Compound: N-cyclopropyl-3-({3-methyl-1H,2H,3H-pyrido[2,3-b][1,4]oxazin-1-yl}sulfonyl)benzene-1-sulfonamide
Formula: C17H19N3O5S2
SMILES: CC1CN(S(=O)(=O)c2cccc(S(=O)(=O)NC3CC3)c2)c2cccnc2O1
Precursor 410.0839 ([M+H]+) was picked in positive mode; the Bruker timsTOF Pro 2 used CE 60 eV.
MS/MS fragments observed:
80.0495 8 C5H6N+
94.0288 12 C5H4NO+
95.0366 100 C5H5NO+
109.0524 23 C6H7NO+
120.0445 6 C7H6NO+
121.0406 13 C6H5N2O+
149.0716 9 C8H9N2O+
150.0784 7 C8H10N2O+
CCS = 183.8
